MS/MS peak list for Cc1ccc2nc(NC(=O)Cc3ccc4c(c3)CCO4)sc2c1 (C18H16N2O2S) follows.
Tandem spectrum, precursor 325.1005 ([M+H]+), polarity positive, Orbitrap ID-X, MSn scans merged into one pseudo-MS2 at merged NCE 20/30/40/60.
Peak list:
mass,height,ion
165.0480,100,C8H9N2S+
133.0646,18,C9H9O+
325.1003,16,C18H17N2O2S+
150.0245,14,C7H6N2S+
79.0542,12,C6H7+
123.0262,11,
138.0371,11,
44.9794,10,
96.0027,7,
94.0651,7,
106.0650,5,C7H8N+
123.0136,5,
95.0491,3,
105.0697,3,C8H9+
132.0681,2,
